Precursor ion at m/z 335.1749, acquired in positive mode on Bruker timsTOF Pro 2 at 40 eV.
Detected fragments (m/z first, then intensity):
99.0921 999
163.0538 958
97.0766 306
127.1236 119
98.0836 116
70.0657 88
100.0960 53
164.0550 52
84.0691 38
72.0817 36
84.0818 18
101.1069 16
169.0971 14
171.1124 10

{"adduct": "[M+H]+", "neutral_mass": "334.1675", "formula": "C13H26N4O4S", "smiles": "CCC(C(=O)O)N1CCN(S(=O)(=O)N2CCN(C)CC2)CC1", "name": "2-{4-[(4-methylpiperazin-1-yl)sulfonyl]piperazin-1-yl}butanoic acid"}
